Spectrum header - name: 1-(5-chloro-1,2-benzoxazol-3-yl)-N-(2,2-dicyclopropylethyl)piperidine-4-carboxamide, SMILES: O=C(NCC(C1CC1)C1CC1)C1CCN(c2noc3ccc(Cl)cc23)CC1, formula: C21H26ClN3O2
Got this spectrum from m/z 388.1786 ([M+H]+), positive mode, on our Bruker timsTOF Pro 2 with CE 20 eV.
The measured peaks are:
263.059 ... 100
388.179 ... 73
235.064 ... 33
109.102 ... 6
181.017 ... 3
280.085 ... 3
CCS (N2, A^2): 197.6
